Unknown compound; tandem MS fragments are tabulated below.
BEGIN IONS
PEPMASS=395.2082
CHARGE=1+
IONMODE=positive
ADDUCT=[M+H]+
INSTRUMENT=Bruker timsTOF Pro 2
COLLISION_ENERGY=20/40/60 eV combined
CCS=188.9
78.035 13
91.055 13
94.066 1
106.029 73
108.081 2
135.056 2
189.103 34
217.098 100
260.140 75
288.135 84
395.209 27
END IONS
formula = C22H26N4O3
smiles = CC(NC(=O)C1CCCN(C(=O)c2ccncc2)C1)C(=O)NCc1ccccc1
